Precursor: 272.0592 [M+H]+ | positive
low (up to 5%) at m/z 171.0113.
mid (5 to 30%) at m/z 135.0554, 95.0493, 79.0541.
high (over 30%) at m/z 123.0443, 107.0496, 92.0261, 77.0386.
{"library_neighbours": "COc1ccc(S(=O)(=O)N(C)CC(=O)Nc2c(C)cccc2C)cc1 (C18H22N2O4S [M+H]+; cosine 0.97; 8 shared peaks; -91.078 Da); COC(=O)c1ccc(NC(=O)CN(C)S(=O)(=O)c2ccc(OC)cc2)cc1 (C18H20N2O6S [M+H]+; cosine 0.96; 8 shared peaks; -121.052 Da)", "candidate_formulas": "C11H13NO5S (+1.8 ppm), C9H15F2NO2S2 (+2.6 ppm), C7H7ClFN9 (+8.2 ppm); 33 CHNOPSFCl formulas within 10 ppm", "formula": "C11H13NO5S", "fragments": "107.0496 C7H7O+; 92.0261 C6H4O+; 77.0386 C6H5+", "rdbe": "6", "smiles": "COc1ccc(S(=O)(=O)N2CC(C(=O)O)C2)cc1", "instrument": "Bruker timsTOF Pro 2", "collision_energy": "40 eV", "ccs": "156.1"}
